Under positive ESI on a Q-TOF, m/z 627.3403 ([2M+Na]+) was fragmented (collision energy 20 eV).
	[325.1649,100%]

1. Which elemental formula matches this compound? C16H22N4O2
